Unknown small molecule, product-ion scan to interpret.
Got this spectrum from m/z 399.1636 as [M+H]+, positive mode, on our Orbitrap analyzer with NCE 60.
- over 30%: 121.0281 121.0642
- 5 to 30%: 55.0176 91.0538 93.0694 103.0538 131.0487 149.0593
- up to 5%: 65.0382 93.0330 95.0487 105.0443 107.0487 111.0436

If [M+H]+ is correct, the neutral compound is 399.1636 - 1.0073 = 398.1563 Da.
Mass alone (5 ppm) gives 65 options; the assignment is C18H21F3N4O3, error -0.6 ppm, RDBE 9.
Top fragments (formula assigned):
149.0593 C9H9O2+, loss of C9H13F3N4O
131.0487 C9H7O+, loss of C9H15F3N4O2
121.0642 C8H9O+, loss of C10H13F3N4O2
121.0281 C7H5O2+, loss of C11H17F3N4O
103.0538 C8H7+, loss of C10H15F3N4O3
93.0694 C7H9+, loss of C11H13F3N4O3
91.0538 C7H7+, loss of C11H15F3N4O3
65.0382 C5H5+, loss of C13H17F3N4O3
55.0176 C3H3O+, loss of C15H19F3N4O2
The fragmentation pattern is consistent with CCOc1ccccc1C(=O)N1CCC(n2nc(C(F)(F)F)n(C)c2=O)CC1, formula C18H21F3N4O3.
